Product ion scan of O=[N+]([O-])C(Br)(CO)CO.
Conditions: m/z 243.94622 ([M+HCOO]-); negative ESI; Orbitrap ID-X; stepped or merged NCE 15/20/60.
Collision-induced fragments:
41.99818=50
44.99775=663
45.99302=161
78.91845=775
88.00358=48
118.01459=27
124.92407=161
153.91343=31
167.92998=1000
213.93550=30
215.91469=39
